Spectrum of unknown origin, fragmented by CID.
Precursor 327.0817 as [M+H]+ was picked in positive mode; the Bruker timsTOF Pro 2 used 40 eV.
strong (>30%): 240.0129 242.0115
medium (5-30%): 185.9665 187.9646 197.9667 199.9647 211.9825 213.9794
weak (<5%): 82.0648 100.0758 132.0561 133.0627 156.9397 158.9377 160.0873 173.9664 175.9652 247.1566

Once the [M+H]+ adduct is accounted for, M = 327.0817 - 1.0073 = 326.0744 Da.
Allowing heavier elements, C13H19BrN4O fits at +0.6 ppm (RDBE 6).
Proposed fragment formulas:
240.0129 C9H11BrN3+, loss of morpholine (C4H9NO)
211.9825 C7H7BrN3+, loss of C6H13NO
197.9667 C6H5BrN3+, loss of C7H15NO
185.9665 C5H5BrN3+, loss of C8H15NO
Observed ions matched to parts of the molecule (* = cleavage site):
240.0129 *CC1CCCN1c1ncncc1Br
211.9825 *CCCN(*)c1ncncc1Br
197.9667 *CCN(*)c1ncncc1Br
185.9665 *CN(*)c1ncncc1Br
The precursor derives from 4-{[1-(5-bromopyrimidin-4-yl)pyrrolidin-2-yl]methyl}morpholine (C13H19BrN4O), SMILES N1(CC2CCCN2c2ncncc2Br)CCOCC1.
